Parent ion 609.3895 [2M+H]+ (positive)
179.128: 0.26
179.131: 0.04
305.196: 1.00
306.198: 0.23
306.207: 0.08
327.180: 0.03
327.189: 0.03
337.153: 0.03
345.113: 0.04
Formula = C16H24N4O2
Smiles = CC1OCCCC1C(=O)N1CCCN(c2cccnn2)CC1
Instrument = Bruker timsTOF Pro 2
Collision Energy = 40 eV
Ccs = 236.7
